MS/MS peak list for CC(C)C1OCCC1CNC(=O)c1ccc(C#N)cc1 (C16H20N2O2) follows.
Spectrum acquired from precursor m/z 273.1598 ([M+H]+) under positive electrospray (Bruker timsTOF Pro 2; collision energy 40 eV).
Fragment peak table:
Mz=67.0548 | rel_int=3 | label=C5H7+
Mz=79.0547 | rel_int=3 | label=C6H7+
Mz=81.0709 | rel_int=5 | label=C6H9+
Mz=83.0863 | rel_int=3 | label=C6H11+
Mz=102.0343 | rel_int=37 | label=C7H4N+
Mz=109.1020 | rel_int=5 | label=C8H13+
Mz=130.0299 | rel_int=100 | label=C8H4NO+
